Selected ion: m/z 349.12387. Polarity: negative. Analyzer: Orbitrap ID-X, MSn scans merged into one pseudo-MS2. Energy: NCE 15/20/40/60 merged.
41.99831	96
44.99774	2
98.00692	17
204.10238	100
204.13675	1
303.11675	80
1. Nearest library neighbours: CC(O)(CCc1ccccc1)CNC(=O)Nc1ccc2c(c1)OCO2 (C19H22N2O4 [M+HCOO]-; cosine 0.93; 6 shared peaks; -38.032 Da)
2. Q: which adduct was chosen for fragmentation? [M+HCOO]-
3. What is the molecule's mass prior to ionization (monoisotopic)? 304.1245
4. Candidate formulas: C13H21FN2O3S (-0.1 ppm), C7H22FN6O2PS (+3.3 ppm), C16H20N2O2S (+3.7 ppm), C12H20N2O7 (-4.6 ppm), C8H16F4N6O2 (-4.7 ppm); 22 CHNOPSFCl formulas within 5 ppm
5. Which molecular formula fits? C16H20N2O2S
6. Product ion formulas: 303.11675 C16H19N2O2S-, 204.10238 C12H14NO2-, 98.00692 C4H4NS-, 41.99831 CNO-
7. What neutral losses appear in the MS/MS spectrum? CH2O2 (formic acid from the adduct) to 303.11675
8. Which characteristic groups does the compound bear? alcohol, urea, benzene ring, thiophene
9. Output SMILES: CC(O)(CCc1ccccc1)CNC(=O)Nc1cccs1
